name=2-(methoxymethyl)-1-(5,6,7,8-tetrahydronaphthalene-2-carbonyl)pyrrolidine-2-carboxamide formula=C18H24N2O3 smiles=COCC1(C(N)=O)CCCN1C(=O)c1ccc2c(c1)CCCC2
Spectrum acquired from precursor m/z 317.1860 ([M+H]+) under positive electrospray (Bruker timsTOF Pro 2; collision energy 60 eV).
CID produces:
n,m/z,height,assignment
1,91.054,999,C7H7+
2,159.081,698,C11H11O+
3,131.085,433,C10H11+
4,116.061,419,C9H8+
5,129.071,348,C10H9+
6,115.055,225,C9H7+
7,103.055,101,C8H7+
8,104.057,62,
CCS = 177.9
